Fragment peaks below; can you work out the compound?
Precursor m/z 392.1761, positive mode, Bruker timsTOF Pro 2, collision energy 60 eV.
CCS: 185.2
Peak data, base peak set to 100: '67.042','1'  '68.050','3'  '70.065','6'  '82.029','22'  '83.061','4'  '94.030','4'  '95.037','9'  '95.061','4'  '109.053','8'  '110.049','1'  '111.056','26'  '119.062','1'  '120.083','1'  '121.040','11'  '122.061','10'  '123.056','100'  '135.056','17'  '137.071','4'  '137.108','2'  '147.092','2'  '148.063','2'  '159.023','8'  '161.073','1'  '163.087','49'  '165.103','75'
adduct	[M+H]+
formula	C18H25N5O3S
smiles	Cc1cnn(C)c1S(=O)(=O)N1CCC(Oc2cccnc2N2CCCC2)C1
